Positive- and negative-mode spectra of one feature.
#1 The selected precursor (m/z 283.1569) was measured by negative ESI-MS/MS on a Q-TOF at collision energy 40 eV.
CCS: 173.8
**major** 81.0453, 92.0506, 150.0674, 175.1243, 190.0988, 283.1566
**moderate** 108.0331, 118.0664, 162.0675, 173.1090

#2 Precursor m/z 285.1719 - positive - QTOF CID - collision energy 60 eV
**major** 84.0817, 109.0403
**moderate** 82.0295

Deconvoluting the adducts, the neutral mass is 284.1642 from 283.1569 as [M-H]-, 284.1646 from 285.1719 as [M+H]+.
1. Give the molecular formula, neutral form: C16H20N4O
2. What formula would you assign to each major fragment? from the [M+H]+ precursor, 109.0403 C5H5N2O+, 84.0817 C5H10N+, 82.0295 C4H4NO+
3. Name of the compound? 1-(5-methyl-1H-pyrazole-4-carbonyl)-N-phenylpiperidin-3-amine
4. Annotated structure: Cc1[nH]ncc1C(=O)N1CCCC(Nc2ccccc2)C1
